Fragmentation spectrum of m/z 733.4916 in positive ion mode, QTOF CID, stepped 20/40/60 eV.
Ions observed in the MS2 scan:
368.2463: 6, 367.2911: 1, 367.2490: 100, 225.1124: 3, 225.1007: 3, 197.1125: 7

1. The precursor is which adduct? [2M+H]+
2. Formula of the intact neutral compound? C22H30N4O
3. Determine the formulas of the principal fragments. 367.2490 C22H31N4O+
4. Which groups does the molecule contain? amide; tertiary amine; aniline nitrogen; benzene ring; pyridine; pyrrolidine
5. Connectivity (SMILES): CCN(C)CC1CCN(C(=O)c2cncc(-c3ccc(N(C)C)cc3)c2)C1
6. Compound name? 4-[5-(3-{[ethyl(methyl)amino]methyl}pyrrolidine-1-carbonyl)pyridin-3-yl]-N,N-dimethylaniline
